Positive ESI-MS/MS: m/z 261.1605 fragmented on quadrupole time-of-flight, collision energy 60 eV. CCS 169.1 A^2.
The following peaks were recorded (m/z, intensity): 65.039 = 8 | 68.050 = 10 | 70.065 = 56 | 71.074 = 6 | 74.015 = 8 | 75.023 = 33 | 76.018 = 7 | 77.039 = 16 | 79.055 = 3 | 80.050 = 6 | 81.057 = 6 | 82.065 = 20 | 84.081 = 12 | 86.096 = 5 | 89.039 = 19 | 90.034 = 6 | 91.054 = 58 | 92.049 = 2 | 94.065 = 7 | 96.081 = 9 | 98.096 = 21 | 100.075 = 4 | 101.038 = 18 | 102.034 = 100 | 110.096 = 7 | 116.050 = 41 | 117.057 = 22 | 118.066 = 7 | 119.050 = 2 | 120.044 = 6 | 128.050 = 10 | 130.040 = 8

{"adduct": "[M+H]+", "neutral_mass": "260.1525", "precursor_ion": "C15H21N2O2+", "fragments": "102.034 C7H4N+, 91.054 C7H7+, 70.065 C4H8N+", "diagnostic_ions": "77.039 = phenyl", "formula": "C15H20N2O2", "rdbe": "7", "groups": "tertiary amine, nitrile, benzene ring, morpholine", "smiles": "CC1CN(CCOc2ccc(C#N)cc2)CC(C)O1"}
